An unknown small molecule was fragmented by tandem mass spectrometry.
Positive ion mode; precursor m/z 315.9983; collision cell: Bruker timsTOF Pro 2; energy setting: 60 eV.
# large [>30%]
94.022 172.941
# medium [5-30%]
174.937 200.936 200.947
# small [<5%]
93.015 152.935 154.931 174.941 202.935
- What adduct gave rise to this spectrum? [M+H]+
- Calc. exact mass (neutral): 314.9906
- PRECURSOR_FORMULA: C12H12BrFNO3+
- Proposed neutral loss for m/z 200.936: C5H9NO2
- What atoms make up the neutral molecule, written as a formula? C12H11BrFNO3
- rdbe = 7
- What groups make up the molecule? carboxylic acid, amide, benzene ring, aryl fluoride, aryl bromide
- Give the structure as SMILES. O=C(NC1(C(=O)O)CCC1)c1cc(F)ccc1Br
- Molecule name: 1-(2-bromo-5-fluorobenzamido)cyclobutane-1-carboxylic acid
